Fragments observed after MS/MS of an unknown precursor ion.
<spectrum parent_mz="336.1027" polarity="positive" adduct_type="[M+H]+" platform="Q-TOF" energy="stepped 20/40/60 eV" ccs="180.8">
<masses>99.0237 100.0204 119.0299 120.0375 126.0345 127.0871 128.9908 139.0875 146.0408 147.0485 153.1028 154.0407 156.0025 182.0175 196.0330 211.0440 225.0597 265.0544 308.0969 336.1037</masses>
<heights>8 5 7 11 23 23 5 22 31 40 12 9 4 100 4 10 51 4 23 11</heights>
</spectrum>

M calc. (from [M+H]+): 336.1027 - 1.0073 = 335.0954 Da
Elemental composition C15H15ClFN5O (+1.5 ppm, RDBE 10), picked from 77 formulas within 10 ppm.
Fragments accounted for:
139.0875 C7H11N2O+, loss of C8H5ClFN3
128.9908 C6H3ClF+, loss of C9H13N5O
127.0871 C6H11N2O+, loss of C9H5ClFN3
The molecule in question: {[1-(3-chloro-4-fluorophenyl)-1H-1,2,3-triazol-4-yl]methyl}(methyl)[(5-methyl-1,2-oxazol-3-yl)methyl]amine (C15H15ClFN5O), SMILES Cc1cc(CN(C)Cc2cn(-c3ccc(F)c(Cl)c3)nn2)no1.
